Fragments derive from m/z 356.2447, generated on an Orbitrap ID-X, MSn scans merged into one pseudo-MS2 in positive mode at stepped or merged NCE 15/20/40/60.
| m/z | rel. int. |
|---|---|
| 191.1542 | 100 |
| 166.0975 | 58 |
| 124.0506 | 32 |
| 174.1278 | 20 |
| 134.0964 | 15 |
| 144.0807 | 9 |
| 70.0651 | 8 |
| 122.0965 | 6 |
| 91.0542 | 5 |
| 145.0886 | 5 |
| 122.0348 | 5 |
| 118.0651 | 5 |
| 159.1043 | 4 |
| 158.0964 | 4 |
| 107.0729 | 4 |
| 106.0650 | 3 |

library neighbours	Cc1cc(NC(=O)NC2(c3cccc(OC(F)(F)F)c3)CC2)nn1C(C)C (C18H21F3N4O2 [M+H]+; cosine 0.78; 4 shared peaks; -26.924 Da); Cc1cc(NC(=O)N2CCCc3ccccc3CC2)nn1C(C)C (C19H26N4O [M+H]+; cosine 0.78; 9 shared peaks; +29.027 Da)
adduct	[M+H]+
neutral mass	355.2372
formula	C20H29N5O
precursor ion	C20H30N5O+
fragments	191.1542 C12H19N2+; 166.0975 C8H12N3O+; 124.0506 C5H6N3O+
smiles	CCCc1cc(NC(=O)N2Cc3ccccc3N(C)CC2CC)n(C)n1
